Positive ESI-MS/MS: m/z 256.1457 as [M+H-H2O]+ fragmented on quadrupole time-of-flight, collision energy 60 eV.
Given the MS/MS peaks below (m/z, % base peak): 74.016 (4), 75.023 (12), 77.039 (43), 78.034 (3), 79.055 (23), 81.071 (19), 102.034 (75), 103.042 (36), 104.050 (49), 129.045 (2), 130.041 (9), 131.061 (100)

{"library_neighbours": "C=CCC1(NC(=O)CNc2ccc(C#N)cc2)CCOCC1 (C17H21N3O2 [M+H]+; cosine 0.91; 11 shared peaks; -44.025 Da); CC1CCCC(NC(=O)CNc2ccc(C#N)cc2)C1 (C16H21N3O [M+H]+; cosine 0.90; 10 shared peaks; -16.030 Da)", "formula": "C15H19N3O2", "groups": "amide, alcohol, aniline nitrogen, nitrile, benzene ring", "smiles": "N#Cc1ccc(NCC(=O)NCC2(O)CCCC2)cc1", "name": "2-[(4-cyanophenyl)amino]-N-[(1-hydroxycyclopentyl)methyl]acetamide"}
